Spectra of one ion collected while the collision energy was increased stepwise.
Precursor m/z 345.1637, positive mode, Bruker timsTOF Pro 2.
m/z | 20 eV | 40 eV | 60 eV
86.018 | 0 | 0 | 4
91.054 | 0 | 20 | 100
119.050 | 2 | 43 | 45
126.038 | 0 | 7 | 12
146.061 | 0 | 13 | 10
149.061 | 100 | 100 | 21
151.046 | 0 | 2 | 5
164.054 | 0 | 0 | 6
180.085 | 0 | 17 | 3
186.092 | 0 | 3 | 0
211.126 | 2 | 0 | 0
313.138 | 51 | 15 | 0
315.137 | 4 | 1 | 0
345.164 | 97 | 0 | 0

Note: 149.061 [C9H9O2+] is the top peak at low CE, replaced by 91.054 [C7H7+] once the energy is high.
Precursor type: [M+H]+. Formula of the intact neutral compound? C19H24N2O2S. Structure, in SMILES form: COCc1ccccc1C(=O)N1CCCC(c2nc(C)c(C)s2)C1.
